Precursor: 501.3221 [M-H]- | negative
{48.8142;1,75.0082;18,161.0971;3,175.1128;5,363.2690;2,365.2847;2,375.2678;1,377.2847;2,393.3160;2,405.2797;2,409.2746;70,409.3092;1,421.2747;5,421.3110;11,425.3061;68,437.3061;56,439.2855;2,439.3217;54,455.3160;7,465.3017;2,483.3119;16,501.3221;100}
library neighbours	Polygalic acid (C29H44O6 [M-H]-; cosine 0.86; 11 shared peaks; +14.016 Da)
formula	C30H46O6
fragments	437.3061 C29H41O3-; 425.3061 C28H41O3-; 409.2746 C27H37O3-
rdbe	8
class	Lipids and lipid-like molecules > Prenol lipids
np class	Terpenoids; Triterpenoids; Oleanane triterpenoids
name	Medicagenic acid
smiles	CC1(C)CCC2(C(=O)O)CCC3(C)C(=CCC4C5(C)CC(O)C(O)C(C)(C(=O)O)C5CCC43C)C2C1
instrument	Orbitrap ID-X, MSn scans merged into one pseudo-MS2
collision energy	merged NCE 20/40/60
